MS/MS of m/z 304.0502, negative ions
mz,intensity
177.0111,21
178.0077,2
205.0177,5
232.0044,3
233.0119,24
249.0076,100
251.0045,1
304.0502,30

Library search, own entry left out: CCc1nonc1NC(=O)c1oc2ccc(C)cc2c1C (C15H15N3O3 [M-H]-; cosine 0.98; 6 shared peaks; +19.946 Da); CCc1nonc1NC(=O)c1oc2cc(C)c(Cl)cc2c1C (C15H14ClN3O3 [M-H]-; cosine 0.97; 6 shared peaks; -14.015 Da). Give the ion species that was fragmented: [M-H]-. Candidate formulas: C14H12ClN3O3 (+2.5 ppm), C9H13Cl2N7O (+5.3 ppm), C8H10F2N7O2P (-8.8 ppm); 61 CHNOPSFCl formulas within 10 ppm. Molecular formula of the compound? C14H12ClN3O3. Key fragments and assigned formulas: 177.0111 C10H6ClO-. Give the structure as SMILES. CCc1nonc1NC(=O)c1oc2ccc(Cl)cc2c1C. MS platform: Bruker timsTOF Pro 2. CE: 20 eV. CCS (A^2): 170.3.
